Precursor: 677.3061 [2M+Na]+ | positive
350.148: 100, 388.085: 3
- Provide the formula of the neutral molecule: C18H21N3O3
- Calculated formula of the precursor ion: C36H42N6NaO6+
- Instrument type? Bruker timsTOF Pro 2
- Collision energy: 20 eV
- CCS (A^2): 259.3
